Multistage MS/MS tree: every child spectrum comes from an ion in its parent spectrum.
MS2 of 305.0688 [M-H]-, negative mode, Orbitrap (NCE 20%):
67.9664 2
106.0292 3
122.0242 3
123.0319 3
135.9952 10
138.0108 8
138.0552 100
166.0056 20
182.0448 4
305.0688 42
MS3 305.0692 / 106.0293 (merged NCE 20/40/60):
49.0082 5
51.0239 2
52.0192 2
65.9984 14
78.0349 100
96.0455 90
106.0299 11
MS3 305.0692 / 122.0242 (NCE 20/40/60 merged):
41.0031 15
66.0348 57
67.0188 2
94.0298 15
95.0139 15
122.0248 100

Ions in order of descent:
C15H14ClN2O3-, minus C9H10ClNO2 gives C6H4NO-
C15H14ClN2O3-, minus C9H10ClNO gives C6H4NO2-
1. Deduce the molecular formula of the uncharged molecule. C15H15ClN2O3
2. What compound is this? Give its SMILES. COc1cn(C)c(C(=O)NCc2ccc(Cl)cc2)cc1=O
